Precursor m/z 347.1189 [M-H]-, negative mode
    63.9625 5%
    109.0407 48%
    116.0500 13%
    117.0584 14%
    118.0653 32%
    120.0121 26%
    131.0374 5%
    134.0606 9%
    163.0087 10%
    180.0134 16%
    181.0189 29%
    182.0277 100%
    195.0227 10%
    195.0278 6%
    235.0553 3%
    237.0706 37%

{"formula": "C16H20N4O3S", "precursor_ion": "C16H19N4O3S-", "smiles": "Cc1c(NCc2noc(C3CC3)n2)cccc1S(=O)(=O)NC1CC1", "name": "N-cyclopropyl-3-{[(5-cyclopropyl-1,2,4-oxadiazol-3-yl)methyl]amino}-2-methylbenzene-1-sulfonamide", "instrument": "Bruker timsTOF Pro 2", "collision_energy": "40 eV", "ccs": "180.9"}
